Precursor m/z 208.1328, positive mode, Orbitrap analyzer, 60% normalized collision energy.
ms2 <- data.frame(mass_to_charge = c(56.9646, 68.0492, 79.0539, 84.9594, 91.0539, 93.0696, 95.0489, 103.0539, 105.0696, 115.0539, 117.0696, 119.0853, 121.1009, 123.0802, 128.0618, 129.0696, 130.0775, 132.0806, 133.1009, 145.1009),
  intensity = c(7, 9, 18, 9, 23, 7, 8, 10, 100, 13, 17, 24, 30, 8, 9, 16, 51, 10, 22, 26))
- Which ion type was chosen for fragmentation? [M+H]+
- Deduce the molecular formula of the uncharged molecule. C12H17NO2
- Molecular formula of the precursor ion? C12H18NO2+
- Which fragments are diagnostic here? 91.0539 = benzyl/tropylium
- Chemical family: Carboxylic acids and derivatives
- From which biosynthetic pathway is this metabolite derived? Amino acids and Peptides > Small peptides
- Which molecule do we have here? 2-Amino-3-(2,4,6-trimethylphenyl)propanoic acid
- Report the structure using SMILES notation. Cc1cc(C)c(CC(N)C(=O)O)c(C)c1
